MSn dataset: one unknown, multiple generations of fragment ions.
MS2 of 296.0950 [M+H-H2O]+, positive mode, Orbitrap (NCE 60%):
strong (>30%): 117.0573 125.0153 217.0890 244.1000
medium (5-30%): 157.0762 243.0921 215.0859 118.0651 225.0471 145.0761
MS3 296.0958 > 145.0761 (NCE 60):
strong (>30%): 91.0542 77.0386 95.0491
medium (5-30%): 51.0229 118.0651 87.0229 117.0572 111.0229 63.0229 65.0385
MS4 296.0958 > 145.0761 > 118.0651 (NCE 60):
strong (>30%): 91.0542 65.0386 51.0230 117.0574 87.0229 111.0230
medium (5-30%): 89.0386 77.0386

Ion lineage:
C17H15ClN3+ -(C8H6ClN)-> C9H9N2+ -(CHN)-> C8H8N+
1. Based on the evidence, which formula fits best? C17H16ClN3O
2. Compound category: Benzenoids > Benzene and substituted derivatives > Diphenylmethanes
3. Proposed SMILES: NCC(O)(c1ccc(Cl)cc1)c1ccc(-c2cn[nH]c2)cc1
